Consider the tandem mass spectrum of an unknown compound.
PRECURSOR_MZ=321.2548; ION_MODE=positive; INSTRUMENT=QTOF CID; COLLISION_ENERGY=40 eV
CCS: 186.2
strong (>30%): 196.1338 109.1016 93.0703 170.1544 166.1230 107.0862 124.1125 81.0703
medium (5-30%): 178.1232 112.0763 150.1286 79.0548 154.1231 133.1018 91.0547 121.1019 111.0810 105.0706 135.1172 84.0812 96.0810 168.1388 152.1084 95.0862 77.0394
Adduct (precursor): [M+H]+. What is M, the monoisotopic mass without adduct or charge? 320.2464. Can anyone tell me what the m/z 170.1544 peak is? C10H20NO+. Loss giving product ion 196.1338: C8H15N. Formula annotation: C19H32N2O2. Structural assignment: O=C(NCC1(C2CC2)CCC1)N1CCC(C2CCOCC2)CC1.
